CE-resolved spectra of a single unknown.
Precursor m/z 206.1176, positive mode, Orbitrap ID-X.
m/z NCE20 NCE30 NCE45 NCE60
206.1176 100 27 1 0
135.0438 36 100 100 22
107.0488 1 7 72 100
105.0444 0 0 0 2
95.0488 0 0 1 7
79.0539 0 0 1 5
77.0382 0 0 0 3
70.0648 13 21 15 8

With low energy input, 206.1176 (C12H16NO2+) is the prominent product ion; with high energy input, 107.0488 (C7H7O+) is.
ADDUCT	[M+H]+
FRAGMENTS	135.0438 C8H7O2+; 107.0488 C7H7O+; 70.0648 C4H8N+
FORMULA	C12H15NO2
SMILES	O=C(O)c1ccc(CN2CCCC2)cc1
NAME	4-(pyrrolidin-1-ylmethyl)benzoic Acid
